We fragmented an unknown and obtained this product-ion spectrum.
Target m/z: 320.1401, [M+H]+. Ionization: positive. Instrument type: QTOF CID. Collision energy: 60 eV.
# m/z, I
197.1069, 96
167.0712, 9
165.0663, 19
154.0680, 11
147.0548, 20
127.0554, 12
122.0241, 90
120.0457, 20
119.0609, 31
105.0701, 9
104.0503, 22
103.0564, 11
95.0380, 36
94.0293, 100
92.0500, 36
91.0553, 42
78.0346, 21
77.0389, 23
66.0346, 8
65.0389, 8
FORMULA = C19H17N3O2
RDBE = 13
SMILES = O=C(c1ccc(O)nc1)N1CCn2cccc2C1c1ccccc1
